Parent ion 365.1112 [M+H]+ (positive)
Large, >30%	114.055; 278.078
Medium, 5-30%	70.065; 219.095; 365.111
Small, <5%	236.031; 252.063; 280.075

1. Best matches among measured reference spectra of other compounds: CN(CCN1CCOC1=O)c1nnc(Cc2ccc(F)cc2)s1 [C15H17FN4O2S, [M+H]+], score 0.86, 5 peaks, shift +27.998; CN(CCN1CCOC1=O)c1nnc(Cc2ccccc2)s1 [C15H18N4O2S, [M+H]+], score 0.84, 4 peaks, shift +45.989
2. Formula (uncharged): C16H20N4O2S2
3. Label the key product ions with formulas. 278.078 C13H16N3S2+, 252.063 C11H14N3S2+, 236.031 C10H10N3S2+, 114.055 C5H8NO2+, 70.065 C4H8N+
4. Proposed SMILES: c12c(sc3nc(SCCN4CCOC4=O)nc(N)c13)CC(C)CC2
5. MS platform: Bruker timsTOF Pro 2
6. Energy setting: 40 eV
7. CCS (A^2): 183.2
